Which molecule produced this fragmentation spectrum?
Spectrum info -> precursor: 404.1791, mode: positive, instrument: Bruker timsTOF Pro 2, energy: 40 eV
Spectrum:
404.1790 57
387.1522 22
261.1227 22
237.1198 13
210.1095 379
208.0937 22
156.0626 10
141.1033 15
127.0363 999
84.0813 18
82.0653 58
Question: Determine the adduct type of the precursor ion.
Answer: [M+H]+
Question: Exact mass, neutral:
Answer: 403.1707
Question: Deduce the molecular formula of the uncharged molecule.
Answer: C21H23F2N3O3
Question: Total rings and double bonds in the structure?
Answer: 11
Question: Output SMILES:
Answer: O=C(N)c1ccc(OCC(=O)NC2CCN(Cc3ccc(F)c(F)c3)CC2)cc1
